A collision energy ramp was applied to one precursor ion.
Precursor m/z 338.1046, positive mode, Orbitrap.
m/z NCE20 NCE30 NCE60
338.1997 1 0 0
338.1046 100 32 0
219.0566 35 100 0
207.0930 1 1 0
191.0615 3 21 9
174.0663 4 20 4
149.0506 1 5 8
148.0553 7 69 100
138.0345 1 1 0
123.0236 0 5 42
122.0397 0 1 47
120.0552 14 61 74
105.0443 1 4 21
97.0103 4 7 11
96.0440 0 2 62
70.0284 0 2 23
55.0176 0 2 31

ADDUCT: [M+H]+
FORMULA: C17H12FN5O2
SMILES: Fc1ccccc1-c1nnc(CCc2nc(-c3ccccn3)no2)o1
